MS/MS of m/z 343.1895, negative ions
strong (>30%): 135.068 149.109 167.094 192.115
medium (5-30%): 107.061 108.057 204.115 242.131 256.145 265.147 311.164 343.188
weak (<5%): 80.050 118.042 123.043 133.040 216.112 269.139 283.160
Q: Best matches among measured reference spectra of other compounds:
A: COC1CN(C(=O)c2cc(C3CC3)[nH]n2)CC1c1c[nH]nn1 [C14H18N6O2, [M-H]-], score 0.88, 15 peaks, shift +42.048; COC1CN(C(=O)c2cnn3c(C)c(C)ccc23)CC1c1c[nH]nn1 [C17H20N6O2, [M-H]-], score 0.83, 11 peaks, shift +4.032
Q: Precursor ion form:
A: [M-H]-
Q: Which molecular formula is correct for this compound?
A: C17H24N6O2
Q: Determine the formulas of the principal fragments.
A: 311.164 C16H19N6O-, 192.115 C10H14N3O-, 167.094 C7H11N4O-, 149.109 C9H13N2-, 135.068 C6H7N4-
Q: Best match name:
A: 4-[(3S,4S)-1-(3-cyclohexyl-1H-pyrazole-5-carbonyl)-4-methoxypyrrolidin-3-yl]-1H-1,2,3-triazole
Q: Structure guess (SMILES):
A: COC1CN(C(=O)c2cc(C3CCCCC3)n[nH]2)CC1c1c[nH]nn1
Q: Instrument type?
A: Bruker timsTOF Pro 2
Q: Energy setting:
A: 40 eV
Q: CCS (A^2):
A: 192.1
